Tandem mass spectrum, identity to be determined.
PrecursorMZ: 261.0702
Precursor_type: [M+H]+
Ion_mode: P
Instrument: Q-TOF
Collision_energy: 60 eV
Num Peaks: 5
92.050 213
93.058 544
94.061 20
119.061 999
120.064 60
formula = C13H12N2O2S
name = 1-(benzenesulfonyl)-1H,2H,3H-pyrrolo[3,2-c]pyridine
smiles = O=S(=O)(c1ccccc1)N1CCc2cnccc21
